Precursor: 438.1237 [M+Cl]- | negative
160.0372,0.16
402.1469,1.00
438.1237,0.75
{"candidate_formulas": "C18H24F3N3O2S (+0.4 ppm), C17H23F2N3O6 (-3.0 ppm), C16H29F3NO3PS (-3.7 ppm), C15H23ClF5N5 (-4.8 ppm), C13H27F2N5O3S2 (+4.9 ppm); 61 CHNOPSFCl formulas within 5 ppm", "formula": "C18H24F3N3O2S", "fragments": "402.1469 C18H23F3N3O2S-", "smiles": "O=C(NCC1(N2CCOCC2)CCSCC1)Nc1ccccc1C(F)(F)F", "instrument": "Orbitrap ID-X", "collision_energy": "NCE 15%"}
